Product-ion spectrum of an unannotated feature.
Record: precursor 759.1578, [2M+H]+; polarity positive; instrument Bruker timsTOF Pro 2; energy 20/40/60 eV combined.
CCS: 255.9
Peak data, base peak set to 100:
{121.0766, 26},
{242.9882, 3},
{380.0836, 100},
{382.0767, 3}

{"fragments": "121.0766 C7H9N2+", "formula": "C17H18ClN3O3S", "rdbe": "10", "groups": "amide; sulfone; benzene ring; pyrazole; aryl chloride", "smiles": "c12cn[nH]c1CCC(NC(=O)C1(S(=O)(=O)c3ccc(Cl)cc3)CC1)C2", "name": "1-(4-chlorobenzenesulfonyl)-N-(4,5,6,7-tetrahydro-1H-indazol-5-yl)cyclopropane-1-carboxamide"}
